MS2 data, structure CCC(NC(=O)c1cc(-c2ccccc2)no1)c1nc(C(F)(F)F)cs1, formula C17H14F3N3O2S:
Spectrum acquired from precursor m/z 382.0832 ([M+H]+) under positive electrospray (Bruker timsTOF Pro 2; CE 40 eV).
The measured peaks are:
>30%: 174.019, 194.025
5-30%: 144.045, 165.994
<5%: 106.977, 116.050, 154.012, 189.066
CCS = 189.1
